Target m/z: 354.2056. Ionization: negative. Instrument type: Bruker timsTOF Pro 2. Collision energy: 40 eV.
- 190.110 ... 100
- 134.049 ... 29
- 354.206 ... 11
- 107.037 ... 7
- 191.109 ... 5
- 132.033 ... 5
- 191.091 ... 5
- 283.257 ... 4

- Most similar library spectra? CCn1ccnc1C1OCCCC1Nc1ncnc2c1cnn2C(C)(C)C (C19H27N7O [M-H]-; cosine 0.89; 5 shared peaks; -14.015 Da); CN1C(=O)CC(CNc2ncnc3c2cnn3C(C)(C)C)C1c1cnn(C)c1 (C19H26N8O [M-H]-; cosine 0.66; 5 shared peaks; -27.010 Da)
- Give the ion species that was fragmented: [M-H]-
- Which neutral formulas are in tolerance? C18H25N7O (+2.3 ppm), C16H35FNO2PS (+5.2 ppm), C11H30N7O4P (+9.0 ppm); 33 CHNOPSFCl formulas within 10 ppm
- What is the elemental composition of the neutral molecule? C18H25N7O
- Formula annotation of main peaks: 190.110 C9H12N5-; 134.049 C5H4N5-; 132.033 C5H2N5-
- Structure, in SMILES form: Cn1ccnc1C1OCCCC1Nc1ncnc2c1cnn2C(C)(C)C
